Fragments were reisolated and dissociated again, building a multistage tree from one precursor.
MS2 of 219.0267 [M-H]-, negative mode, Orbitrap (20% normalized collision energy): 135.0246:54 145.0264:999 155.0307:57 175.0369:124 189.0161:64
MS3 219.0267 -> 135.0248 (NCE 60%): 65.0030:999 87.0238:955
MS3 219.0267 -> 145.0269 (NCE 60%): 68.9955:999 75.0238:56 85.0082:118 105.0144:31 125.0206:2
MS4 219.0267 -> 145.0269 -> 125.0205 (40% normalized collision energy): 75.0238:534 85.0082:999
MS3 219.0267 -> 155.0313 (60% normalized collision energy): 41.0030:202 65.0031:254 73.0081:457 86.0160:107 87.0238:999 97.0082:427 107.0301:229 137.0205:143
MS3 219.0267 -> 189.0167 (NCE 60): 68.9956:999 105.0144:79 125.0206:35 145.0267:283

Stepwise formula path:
C9H6F3O3- -(CH2F2O2)-> C8H4FO-
C9H6F3O3- -(C2H2O3)-> C7H4F3- -(FH)-> C7H3F2-
C9H6F3O3- -(CHFO2)-> C8H5F2O-
C9H6F3O3- -(CH2O)-> C8H4F3O2-
- What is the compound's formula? C9H7F3O3
- Proposed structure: COc1cc(C(F)(F)F)ccc1C(=O)O
